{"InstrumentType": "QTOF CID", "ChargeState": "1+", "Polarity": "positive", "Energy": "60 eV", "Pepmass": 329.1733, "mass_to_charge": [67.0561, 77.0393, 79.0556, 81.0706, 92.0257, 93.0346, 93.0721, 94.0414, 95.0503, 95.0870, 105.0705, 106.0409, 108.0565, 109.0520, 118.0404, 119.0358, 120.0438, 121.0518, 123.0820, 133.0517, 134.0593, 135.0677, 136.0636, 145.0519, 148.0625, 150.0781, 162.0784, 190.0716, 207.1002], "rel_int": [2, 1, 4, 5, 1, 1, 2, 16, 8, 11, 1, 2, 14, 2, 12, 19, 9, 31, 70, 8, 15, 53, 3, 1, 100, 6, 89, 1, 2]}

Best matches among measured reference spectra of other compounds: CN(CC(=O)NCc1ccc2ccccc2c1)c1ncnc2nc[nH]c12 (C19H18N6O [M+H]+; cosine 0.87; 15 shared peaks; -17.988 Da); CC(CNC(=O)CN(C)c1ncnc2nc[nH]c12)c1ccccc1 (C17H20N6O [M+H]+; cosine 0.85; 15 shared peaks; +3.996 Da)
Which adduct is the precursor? [M+H]+
Molecular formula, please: C16H20N6O2
Report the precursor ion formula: C16H21N6O2+
Note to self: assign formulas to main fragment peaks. 162.0784 C7H8N5+, 148.0625 C6H6N5+, 123.0820 C8H11O+
What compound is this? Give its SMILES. Cc1cc(C(C)NC(=O)CN(C)c2ncnc3nc[nH]c23)c(C)o1
